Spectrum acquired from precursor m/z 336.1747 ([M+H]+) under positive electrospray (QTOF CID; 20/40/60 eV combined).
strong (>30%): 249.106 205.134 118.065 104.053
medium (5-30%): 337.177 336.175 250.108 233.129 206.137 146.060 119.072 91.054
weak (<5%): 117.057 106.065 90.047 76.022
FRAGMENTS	249.106 C13H17N2OS+; 205.134 C12H17N2O+; 146.060 C9H8NO+; 118.065 C8H8N+; 104.053 C4H10NS+
FORMULA	C17H25N3O2S
GROUPS	amide, aniline nitrogen, thioether, benzene ring
SMILES	CCCNC(=O)CNc1ccc(CC(=O)N2CCSCC2)cc1
NAME	2-({4-[2-oxo-2-(thiomorpholin-4-yl)ethyl]phenyl}amino)-N-propylacetamide
